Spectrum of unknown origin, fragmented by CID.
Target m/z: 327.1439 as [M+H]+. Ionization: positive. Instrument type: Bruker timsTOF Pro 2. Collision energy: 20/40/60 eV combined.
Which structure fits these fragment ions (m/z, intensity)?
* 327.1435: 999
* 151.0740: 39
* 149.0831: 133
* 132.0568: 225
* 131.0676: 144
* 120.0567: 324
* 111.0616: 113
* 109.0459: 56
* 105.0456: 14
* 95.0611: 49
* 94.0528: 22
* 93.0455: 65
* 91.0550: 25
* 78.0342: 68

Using [M+H]+, the arithmetic 327.1439 - 1.0073 gives 326.1366 Da for M.
My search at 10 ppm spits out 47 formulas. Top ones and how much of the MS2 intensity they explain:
C12H18F4N4O2 +0.1 ppm, 100%
C10H15FN10O2 +0.8 ppm, 100%
C15H17F3N4O +3.6 ppm, 100%
Both C15H17F3N4O and C12H18F4N4O2 account for the product ions equally. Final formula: C15H17F3N4O (+3.6 ppm, RDBE 8).
Reading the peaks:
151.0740 C7H10F3+, loss of C8H8N4O
131.0676 C7H9F2+, loss of C8H9FN4O
78.0342 C5H4N+, loss of C10H14F3N3O
Candidate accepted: O=C(NCc1nnc2ccccn12)C1CCCCC1C(F)(F)F, C15H17F3N4O.
